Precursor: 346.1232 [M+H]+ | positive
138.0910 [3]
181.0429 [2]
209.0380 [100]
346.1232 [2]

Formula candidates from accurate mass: C12H22F3N3OS2 (+0.8 ppm), C15H24NO4PS (-1.3 ppm), C10H19N9OS2 (+1.5 ppm), C17H19N3O3S (+3.5 ppm); 32 CHNOPSFCl formulas within 5 ppm. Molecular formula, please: C17H19N3O3S. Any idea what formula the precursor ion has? C17H20N3O3S+. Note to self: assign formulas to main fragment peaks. 209.0380 C9H9N2O2S+, 138.0910 C8H12NO+. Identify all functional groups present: amide, thioether, benzene ring, pyrimidine. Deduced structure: CCOc1ccc(NC(=O)CSc2nc(=O)c3c([nH]2)CCC3)cc1. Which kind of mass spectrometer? Orbitrap ID-X. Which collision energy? NCE 20%.
